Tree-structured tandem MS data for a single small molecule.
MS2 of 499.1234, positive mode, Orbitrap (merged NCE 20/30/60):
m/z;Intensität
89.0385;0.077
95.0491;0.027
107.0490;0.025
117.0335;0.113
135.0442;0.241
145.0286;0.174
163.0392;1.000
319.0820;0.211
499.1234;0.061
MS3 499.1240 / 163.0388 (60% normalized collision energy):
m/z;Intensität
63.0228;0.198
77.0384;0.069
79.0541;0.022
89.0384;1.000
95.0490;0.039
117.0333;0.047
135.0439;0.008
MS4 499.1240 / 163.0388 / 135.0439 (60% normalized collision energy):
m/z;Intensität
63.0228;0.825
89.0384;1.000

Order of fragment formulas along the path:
C25H23O11+, minus C16H16O8 gives C9H7O3+, minus CO gives C8H7O2+
1. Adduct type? [M+H-H2O]+
2. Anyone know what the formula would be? C25H24O12
3. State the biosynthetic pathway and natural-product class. Shikimates and Phenylpropanoids > Phenylpropanoids (C6-C3)
4. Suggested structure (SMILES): O=C(O)C1(O)CC(OC(=O)C=Cc2ccc(O)c(O)c2)C(O)C(OC(=O)C=Cc2ccc(O)c(O)c2)C1
5. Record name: Dicaffeoylquinic acid
6. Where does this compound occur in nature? Ipomoea batatas, Solidago canadensis, Pyrus communis and 44 more
